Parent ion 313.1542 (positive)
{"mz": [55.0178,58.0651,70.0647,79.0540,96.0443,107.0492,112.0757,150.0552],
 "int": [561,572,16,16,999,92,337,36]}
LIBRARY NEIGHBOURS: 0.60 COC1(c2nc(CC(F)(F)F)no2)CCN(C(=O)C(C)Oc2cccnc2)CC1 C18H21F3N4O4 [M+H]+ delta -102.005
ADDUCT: [M+H]+
FORMULA: C18H20N2O3
SMILES: CC1CN(C(=O)CCn2ccccc2=O)Cc2ccccc2O1
INSTRUMENT: Orbitrap ID-X
COLLISION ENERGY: NCE 60%
